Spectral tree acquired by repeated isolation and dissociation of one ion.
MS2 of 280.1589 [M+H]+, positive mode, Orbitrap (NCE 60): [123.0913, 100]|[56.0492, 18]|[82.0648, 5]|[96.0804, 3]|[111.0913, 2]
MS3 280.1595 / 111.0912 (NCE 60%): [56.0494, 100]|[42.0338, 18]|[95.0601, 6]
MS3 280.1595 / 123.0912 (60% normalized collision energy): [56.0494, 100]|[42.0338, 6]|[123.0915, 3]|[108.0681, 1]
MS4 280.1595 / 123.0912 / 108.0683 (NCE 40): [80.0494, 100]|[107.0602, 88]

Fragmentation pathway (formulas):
C13H22N5S+, minus C7H11N3S gives C6H11N2+
C13H22N5S+, minus C6H11N3S gives C7H11N2+, minus CH3 gives C6H8N2+
FORMULA	C13H21N5S
SMILES	Cc1nn(C)c(C)c1CNc1nc(C(C)(C)C)ns1
